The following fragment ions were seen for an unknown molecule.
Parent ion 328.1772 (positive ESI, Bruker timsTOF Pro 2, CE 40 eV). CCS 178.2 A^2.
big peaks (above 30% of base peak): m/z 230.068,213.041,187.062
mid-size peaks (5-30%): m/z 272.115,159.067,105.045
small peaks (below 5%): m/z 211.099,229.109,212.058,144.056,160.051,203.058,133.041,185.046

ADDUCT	[M+H]+
NEUTRAL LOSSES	C4H8 (butene) to 272.115
FORMULA	C17H21N5O2
NAME	7-butyl-3-propyl-8-(pyridin-2-yl)-2,3,6,7-tetrahydro-1H-purine-2,6-dione
SMILES	CCCCn1c(-c2ccccn2)nc2c1c(=O)[nH]c(=O)n2CCC
